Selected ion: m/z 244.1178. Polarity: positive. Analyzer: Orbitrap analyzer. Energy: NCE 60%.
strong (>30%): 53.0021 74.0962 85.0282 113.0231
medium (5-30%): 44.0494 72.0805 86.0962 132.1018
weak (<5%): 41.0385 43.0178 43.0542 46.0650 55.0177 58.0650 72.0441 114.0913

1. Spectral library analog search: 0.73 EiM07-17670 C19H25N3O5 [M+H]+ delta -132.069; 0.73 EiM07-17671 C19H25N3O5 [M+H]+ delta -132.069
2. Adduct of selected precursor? [M+H]+
3. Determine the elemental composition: C11H17NO5
4. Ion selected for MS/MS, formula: C11H18NO5+
5. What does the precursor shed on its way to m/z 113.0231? C6H13NO2
6. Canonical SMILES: CCN(CC)C(=O)COC(=O)C=CC(=O)OC
7. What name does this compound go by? Tepilamide
